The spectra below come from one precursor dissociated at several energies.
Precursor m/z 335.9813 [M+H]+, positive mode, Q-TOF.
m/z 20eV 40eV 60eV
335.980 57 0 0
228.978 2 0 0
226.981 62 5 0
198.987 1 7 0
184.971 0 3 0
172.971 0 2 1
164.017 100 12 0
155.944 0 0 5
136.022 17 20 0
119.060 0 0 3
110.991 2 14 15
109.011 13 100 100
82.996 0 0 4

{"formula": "C13H10BrN3OS", "smiles": "Brc1cccnc1NCc1coc(-c2cccs2)n1"}
